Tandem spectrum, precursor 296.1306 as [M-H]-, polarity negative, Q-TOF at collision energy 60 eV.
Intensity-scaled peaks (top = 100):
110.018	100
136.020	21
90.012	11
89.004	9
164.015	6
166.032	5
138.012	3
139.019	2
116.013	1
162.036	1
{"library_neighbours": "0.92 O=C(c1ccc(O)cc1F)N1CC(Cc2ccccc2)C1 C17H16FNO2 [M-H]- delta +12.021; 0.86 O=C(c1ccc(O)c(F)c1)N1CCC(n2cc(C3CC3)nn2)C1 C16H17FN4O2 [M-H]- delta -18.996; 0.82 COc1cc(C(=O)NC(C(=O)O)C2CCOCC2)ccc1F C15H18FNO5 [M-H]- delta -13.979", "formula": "C15H20FNO4", "smiles": "COC(=O)C(CC(C)C)N(C)C(=O)c1ccc(O)c(F)c1"}
